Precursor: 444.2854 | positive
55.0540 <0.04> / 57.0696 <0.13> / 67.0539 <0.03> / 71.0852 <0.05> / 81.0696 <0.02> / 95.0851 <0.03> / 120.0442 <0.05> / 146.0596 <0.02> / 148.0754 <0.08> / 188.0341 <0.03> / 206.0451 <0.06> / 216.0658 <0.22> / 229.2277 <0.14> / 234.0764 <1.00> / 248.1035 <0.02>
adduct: [M+H]+
neutral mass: 443.2784
candidate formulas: C25H37N3O4 (-0.6 ppm), C16H39FN7O4P (-0.9 ppm), C17H39ClFN7O3 (-1.3 ppm), C19H38N7O3P (+1.7 ppm), C28H36F3N (-4.2 ppm); 34 CHNOPSFCl formulas within 5 ppm
formula: C25H37N3O4
precursor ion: C25H38N3O4+
class: Quinolines and derivatives / Quinoline carboxamides
smiles: CCCCCCCCCCCCC(=O)NNC(=O)c1c(O)c2ccccc2n(CC)c1=O
instrument: Orbitrap ID-X
collision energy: NCE 60%
